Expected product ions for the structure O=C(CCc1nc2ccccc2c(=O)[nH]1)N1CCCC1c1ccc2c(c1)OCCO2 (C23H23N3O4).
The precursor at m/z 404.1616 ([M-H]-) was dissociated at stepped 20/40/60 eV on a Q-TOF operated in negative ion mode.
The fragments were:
# INTENSE (above 30% of base peak)
171.0561 [C10H7N2O-], 199.0513 [C11H7N2O2-], 404.1608 [C23H22N3O4-]
# MODERATE (5-30%)
176.0720 [C10H10NO2-]
# FAINT (below 5%)
174.0915 [C11H12NO-]
CCS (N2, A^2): 275.2
